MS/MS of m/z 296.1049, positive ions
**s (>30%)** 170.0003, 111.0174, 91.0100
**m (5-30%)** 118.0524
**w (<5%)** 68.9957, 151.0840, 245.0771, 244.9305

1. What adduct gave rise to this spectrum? [M+H]+
2. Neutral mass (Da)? 295.0966
3. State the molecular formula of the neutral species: C11H16F3N3OS
4. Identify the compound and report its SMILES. CC(C)(C)OC1CC(Nc2nnc(C(F)(F)F)s2)C1
5. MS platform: Bruker timsTOF Pro 2
6. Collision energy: 60 eV
7. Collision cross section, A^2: 170.8
